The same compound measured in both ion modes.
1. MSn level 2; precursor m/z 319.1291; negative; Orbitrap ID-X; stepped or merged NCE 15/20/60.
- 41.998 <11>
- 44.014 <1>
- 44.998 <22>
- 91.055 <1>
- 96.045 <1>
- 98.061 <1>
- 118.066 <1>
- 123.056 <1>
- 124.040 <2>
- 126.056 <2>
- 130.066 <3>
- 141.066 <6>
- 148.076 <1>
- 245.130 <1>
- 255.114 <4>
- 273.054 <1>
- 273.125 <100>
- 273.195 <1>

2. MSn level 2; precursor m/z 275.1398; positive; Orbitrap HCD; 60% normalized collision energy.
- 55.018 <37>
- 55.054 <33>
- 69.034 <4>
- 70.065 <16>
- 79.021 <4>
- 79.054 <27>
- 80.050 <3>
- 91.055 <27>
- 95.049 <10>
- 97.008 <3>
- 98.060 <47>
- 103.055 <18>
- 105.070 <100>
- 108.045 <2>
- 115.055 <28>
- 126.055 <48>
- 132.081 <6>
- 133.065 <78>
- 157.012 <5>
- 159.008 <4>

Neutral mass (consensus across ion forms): 274.1309 from 319.1291 as [M+HCOO]-, 274.1325 from 275.1398 as [M+H]+
Composition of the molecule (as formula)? C15H18N2O3. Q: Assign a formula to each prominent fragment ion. from the [M+HCOO]- precursor, 273.125 C15H17N2O3-, 255.114 C15H15N2O2-, 141.066 C6H9N2O2-, 41.998 CNO-. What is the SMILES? O=C1CC(C(=O)NC2c3ccccc3CC2O)CCN1.
